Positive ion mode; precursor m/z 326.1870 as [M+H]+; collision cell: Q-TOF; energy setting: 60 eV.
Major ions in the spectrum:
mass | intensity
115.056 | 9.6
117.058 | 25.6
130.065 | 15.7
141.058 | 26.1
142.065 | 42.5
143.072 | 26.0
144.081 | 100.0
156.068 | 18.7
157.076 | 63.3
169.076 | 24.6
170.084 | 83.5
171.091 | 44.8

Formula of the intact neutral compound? C19H23N3O2. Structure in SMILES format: O=C(O)CCC1CCN(Cc2ccc(-c3ccccn3)nc2)CC1.
